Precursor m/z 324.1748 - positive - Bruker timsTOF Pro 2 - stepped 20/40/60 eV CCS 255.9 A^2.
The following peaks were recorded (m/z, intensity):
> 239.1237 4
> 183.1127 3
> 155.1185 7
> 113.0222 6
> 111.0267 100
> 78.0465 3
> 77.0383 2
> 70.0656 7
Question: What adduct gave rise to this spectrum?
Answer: [M+H]+
Question: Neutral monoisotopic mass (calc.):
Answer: 323.1667
Question: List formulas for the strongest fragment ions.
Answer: 239.1237 C12H19N2OS+; 183.1127 C9H15N2O2+; 155.1185 C8H15N2O+; 111.0267 C6H7S+; 70.0656 C4H8N+
Question: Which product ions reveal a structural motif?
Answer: 70.0656 = pyrrolinium (proline/pyrrolidine immonium)
Question: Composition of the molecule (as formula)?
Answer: C16H25N3O2S
Question: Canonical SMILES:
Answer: Cc1ccsc1CN(C)C(=O)C1CCCN1C(=O)NC(C)C
